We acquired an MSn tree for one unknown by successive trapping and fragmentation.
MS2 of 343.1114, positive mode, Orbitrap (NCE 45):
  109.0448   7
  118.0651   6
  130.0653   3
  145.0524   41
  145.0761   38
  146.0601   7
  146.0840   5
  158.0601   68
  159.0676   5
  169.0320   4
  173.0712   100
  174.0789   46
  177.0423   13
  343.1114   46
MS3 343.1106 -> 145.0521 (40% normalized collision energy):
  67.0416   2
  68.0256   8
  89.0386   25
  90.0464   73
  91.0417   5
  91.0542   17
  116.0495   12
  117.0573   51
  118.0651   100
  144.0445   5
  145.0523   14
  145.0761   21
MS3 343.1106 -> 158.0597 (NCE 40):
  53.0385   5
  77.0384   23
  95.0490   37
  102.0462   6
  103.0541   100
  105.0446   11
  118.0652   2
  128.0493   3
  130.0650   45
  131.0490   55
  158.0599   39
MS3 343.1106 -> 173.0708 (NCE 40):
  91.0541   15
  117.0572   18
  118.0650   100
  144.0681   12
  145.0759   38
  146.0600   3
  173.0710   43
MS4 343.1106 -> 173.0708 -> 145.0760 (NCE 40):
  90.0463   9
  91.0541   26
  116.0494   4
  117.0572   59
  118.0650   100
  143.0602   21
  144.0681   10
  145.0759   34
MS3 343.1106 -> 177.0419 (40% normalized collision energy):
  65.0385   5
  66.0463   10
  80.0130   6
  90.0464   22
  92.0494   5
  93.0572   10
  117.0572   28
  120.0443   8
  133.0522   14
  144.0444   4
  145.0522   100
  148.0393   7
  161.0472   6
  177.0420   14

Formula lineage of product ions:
C18H19N2O3S+ -(C9H12NO2S)-> C9H7NO+
C18H19N2O3S+ -(C8H11NO2S)-> C10H8NO+
C18H19N2O3S+ -(C8H10O2S)-> C10H9N2O+ -(CO)-> C9H9N2+
Q: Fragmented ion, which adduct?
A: [M+H]+
Q: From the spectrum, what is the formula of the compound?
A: C18H18N2O3S
Q: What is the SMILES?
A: Cc1ccc(C)c(S(=O)(=O)NCc2ccc(-c3ccco3)nc2)c1
